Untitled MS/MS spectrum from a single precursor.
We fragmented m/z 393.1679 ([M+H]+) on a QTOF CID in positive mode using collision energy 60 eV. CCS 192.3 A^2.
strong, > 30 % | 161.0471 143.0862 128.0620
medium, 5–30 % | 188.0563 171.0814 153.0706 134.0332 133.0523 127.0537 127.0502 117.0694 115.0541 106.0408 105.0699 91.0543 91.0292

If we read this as [M+H]+, the neutral should be 393.1679 - 1.0073 = 392.1606 Da.
Entry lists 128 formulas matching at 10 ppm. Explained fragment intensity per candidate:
C17H21FN6O4 -0.5 ppm, 100%
C18H25N4O4P -1.8 ppm, 100%
C11H22FN10O3P +2.1 ppm, 100%
C19H25ClN4O3 -2.3 ppm, 96%
C20H20N6O3 +2.4 ppm, 100%
Candidate C20H20N6O3 preferred (+2.4 ppm, RDBE 14); candidates such as C17H21FN6O4 achieve the same coverage only with more heteroatom kinds.
Main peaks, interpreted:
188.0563 C8H6N5O+, loss of C12H15NO2
153.0706 C12H9+, loss of C8H12N6O3
143.0862 C11H11+, loss of C9H10N6O3
134.0332 C6H4N3O+, loss of C14H17N3O2
128.0620 C10H8+, loss of C10H13N6O3
117.0694 C9H9+, loss of C11H12N6O3
115.0541 C9H7+, loss of C11H14N6O3
91.0543 C7H7+, loss of C13H14N6O3; benzyl/tropylium
91.0292 C5H3N2+, loss of C15H18N4O3
Structural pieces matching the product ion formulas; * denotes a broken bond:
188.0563 *C(=O)Nc1cccnc1-n1cncn1
91.0292 *Nc1cccnc1*
Conclusion: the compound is c1ncn(-c2ncccc2NC(=O)N2CCC(c3ccccc3C(=O)O)CC2)n1, formula C20H20N6O3.
